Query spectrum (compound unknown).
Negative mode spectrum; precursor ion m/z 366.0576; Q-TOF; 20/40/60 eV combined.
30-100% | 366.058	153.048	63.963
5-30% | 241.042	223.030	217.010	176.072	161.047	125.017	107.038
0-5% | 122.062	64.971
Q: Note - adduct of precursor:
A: [M-H]-
Q: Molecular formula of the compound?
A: C17H18ClNO4S
Q: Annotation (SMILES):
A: c1(OC)ccccc1NC(=O)C(C)S(=O)(=O)Cc1cccc(Cl)c1
